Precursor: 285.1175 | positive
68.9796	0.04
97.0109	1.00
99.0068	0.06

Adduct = [M+H]+
Candidate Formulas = C10H19F2N2O3P (+0.3 ppm), C12H23ClFO2P (-2.1 ppm), C15H16N4S (+2.3 ppm), C7H20N6O2S2 (+4.6 ppm), C17H14F2N2 (-8.0 ppm); 27 CHNOPSFCl formulas within 10 ppm
Formula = C15H16N4S
Precursor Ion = C15H17N4S+
Smiles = N#Cc1ccc(N2CCN(Cc3cccs3)CC2)nc1
Instrument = Bruker timsTOF Pro 2
Collision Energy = 60 eV
Ccs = 170.9
